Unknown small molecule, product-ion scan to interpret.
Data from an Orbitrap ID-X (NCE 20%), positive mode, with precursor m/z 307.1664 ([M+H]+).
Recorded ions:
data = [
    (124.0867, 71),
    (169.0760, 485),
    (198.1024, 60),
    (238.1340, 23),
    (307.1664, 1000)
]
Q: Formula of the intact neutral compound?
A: C17H18N6
Q: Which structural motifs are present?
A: tertiary amine; benzene ring; pyrimidine
Q: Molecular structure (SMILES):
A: c1ncc(-c2ccc(CN3CC(Cn4cncn4)C3)cc2)cn1
